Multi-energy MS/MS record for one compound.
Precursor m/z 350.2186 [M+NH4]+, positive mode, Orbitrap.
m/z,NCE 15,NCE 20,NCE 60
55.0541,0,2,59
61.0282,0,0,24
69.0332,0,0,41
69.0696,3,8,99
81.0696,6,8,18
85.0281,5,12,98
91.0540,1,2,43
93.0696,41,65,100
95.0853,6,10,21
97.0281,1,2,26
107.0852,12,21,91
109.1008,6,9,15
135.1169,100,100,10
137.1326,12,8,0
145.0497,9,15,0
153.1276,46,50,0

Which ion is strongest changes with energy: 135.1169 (C10H15+) at the low end, 93.0696 (C7H9+) at the high end.
Major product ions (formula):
153.1276 C10H17O+, 145.0497 C6H9O4+, 137.1326 C10H17+, 135.1169 C10H15+, 109.1008 C8H13+, 107.0852 C8H11+, 97.0281 C5H5O2+, 95.0853 C7H11+
Which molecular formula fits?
C16H28O7
Classify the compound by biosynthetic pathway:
Terpenoids; Monoterpenoids
Annotated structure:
CC(C)=CCC(O)C(C)=CCOC1OC(CO)C(O)C(O)C1O
Known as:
Rosiridin
